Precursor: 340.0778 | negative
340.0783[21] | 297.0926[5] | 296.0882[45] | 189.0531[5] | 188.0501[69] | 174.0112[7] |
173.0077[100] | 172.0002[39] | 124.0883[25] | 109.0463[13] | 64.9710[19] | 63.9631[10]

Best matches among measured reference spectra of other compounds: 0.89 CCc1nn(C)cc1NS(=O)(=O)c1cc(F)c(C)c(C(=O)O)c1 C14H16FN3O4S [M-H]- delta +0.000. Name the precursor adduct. [M-H]-. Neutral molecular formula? C14H16FN3O4S. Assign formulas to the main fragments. 296.0882 C13H15FN3O2S-, 188.0501 C6H10N3O2S-, 173.0077 C7H6FO2S-, 124.0883 C6H10N3-, 109.0463 C7H6F-, 64.9710 HO2S-, 63.9631 O2S-. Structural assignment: CCN(c1cnn(C)c1)S(=O)(=O)c1cc(F)c(C)c(C(=O)O)c1. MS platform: Bruker timsTOF Pro 2. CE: 20/40/60 eV combined. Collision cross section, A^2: 170.8.
